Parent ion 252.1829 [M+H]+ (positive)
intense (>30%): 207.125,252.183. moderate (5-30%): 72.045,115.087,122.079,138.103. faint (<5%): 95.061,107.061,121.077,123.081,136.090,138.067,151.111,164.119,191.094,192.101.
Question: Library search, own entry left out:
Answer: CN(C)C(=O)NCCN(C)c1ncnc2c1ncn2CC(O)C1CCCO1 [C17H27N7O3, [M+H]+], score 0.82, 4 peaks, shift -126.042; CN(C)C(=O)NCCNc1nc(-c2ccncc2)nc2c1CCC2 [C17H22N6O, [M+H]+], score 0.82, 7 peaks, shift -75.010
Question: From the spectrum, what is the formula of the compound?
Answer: C12H21N5O
Question: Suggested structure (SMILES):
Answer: CC(C)c1nccc(NCCNC(=O)N(C)C)n1
Question: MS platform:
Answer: Bruker timsTOF Pro 2
Question: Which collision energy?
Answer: 20/40/60 eV combined
